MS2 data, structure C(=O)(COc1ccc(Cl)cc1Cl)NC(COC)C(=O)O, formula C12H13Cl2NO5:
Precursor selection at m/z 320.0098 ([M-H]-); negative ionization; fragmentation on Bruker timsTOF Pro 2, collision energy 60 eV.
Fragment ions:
89.0029; 15 (C6HO-)
116.0494; 9
124.9798; 46 (C6H2ClO-)
160.9563; 100 (C6H3Cl2O-)
CCS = 171.8
